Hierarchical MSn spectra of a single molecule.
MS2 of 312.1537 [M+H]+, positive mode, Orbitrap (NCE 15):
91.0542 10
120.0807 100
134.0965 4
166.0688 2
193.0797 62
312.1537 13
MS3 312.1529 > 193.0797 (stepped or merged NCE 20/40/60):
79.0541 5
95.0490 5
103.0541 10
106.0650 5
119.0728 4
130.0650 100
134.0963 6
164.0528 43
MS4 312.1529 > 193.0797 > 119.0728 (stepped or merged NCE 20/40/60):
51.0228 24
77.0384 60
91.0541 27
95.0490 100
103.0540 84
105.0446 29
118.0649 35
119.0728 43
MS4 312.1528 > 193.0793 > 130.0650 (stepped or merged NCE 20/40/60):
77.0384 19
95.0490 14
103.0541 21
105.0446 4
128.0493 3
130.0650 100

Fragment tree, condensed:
C18H22N3S+ -(C8H9N)-> C10H13N2S+ -(C2H4NS)-> C8H9N+
C18H22N3S+ -(C8H9N)-> C10H13N2S+ -(CH5NS)-> C9H8N+
{"formula": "C18H21N3S", "smiles": "CCc1ccccc1N1CN(Cc2ccccc2)CNC1=S", "name": "5-benzyl-1-(2-ethylphenyl)-1,3,5-triazinane-2-thione"}
